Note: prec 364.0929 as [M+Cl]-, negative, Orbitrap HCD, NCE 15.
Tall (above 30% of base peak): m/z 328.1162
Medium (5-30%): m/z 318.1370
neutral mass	329.1239
formula	C16H18F3NO3
fragments	328.1162 C16H17F3NO3-
